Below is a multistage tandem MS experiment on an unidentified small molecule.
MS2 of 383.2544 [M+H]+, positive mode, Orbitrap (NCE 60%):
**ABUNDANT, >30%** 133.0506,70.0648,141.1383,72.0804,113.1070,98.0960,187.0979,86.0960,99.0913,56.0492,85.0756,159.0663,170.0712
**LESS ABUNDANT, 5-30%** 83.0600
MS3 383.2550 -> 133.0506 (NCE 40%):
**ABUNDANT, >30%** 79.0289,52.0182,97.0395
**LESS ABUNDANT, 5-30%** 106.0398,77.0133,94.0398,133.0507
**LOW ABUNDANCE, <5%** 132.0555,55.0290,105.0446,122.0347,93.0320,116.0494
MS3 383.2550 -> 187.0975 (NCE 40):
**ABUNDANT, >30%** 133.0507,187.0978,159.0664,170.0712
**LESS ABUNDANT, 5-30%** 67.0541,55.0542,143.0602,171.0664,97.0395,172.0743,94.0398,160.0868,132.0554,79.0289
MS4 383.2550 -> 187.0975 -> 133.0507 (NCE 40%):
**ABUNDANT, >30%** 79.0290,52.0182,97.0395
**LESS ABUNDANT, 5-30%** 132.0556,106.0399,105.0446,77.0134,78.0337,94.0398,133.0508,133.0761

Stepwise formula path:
C21H31N6O+ -(C15H26N2O)-> C6H5N4+
C21H31N6O+ -(C11H20N2O)-> C10H11N4+ -(C4H6)-> C6H5N4+
Question: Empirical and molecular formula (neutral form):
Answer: C21H30N6O
Question: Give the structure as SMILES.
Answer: CC(C)N1CCN(CC#CCOC2CCN(c3nccnc3C#N)CC2)CC1
